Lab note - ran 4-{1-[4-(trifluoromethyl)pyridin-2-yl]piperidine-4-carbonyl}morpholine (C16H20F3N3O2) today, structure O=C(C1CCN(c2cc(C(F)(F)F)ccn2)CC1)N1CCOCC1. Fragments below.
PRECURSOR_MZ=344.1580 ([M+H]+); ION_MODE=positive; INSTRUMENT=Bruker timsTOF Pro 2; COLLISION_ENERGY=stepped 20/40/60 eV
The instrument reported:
88.0759:6 95.0494:2 146.0219:15 148.0373:3 163.0483:5 173.0328:2 175.0485:100 182.1178:4 187.0485:3 200.0593:2 201.0641:20 213.0642:4 227.0795:8 229.0954:38 239.0795:7 257.0901:59 344.1585:93
